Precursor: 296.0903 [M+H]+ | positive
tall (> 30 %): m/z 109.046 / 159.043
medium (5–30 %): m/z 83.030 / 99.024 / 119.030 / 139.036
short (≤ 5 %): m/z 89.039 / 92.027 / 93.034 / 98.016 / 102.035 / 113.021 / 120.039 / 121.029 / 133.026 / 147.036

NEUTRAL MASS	295.0820
FORMULA	C15H12F3NO2
FRAGMENTS	159.043 C8H6F3+, 121.029 C7H5O2+
SMILES	O=C(NCc1ccc(C(F)(F)F)cc1)c1ccccc1O
INSTRUMENT	Bruker timsTOF Pro 2
COLLISION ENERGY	60 eV
